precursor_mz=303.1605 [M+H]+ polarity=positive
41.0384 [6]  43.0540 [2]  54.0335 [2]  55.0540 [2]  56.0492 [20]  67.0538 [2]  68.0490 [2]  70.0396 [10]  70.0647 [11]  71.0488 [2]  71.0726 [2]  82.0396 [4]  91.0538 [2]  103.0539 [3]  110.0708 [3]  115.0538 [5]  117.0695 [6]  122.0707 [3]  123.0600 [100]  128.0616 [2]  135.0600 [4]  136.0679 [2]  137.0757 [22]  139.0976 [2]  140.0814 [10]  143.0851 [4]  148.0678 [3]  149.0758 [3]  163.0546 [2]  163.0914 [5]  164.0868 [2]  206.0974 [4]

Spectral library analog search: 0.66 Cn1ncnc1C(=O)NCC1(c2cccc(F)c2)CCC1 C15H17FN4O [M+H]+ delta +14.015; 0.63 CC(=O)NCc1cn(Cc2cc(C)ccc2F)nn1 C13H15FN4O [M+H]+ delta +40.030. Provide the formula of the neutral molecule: C16H19FN4O. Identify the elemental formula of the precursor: C16H20FN4O+. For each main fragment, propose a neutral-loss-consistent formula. 137.0757 C9H10F+; 123.0600 C8H8F+; 70.0647 C4H8N+; 70.0396 C2H4N3+; 56.0492 C3H6N+. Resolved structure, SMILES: Cc1cc(CCC(=O)N2CC(Cn3ccnn3)C2)ccc1F. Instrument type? Orbitrap ID-X. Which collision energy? NCE 60.
